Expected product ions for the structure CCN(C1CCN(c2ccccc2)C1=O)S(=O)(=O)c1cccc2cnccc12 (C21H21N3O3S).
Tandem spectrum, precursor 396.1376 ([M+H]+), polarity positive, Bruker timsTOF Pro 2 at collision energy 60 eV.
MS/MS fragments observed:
160.076[201]
146.061[175]
129.058[1000]
128.050[85]
118.065[50]
117.058[36]
106.065[81]
102.047[54]
Ion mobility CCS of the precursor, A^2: 189.2
